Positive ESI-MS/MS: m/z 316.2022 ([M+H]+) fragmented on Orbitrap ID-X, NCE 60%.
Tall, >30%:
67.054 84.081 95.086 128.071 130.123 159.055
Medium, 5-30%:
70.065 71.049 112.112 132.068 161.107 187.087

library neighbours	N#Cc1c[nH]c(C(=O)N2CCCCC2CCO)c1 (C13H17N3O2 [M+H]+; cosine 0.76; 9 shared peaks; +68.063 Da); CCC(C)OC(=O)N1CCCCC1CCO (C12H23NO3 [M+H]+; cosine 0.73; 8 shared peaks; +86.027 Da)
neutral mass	315.1947
formula	C18H25N3O2
diagnostic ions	84.081 = tetrahydropyridinium (piperidine type)
smiles	CCn1cc(NC(=O)N2CCCCC2CCO)c2ccccc21
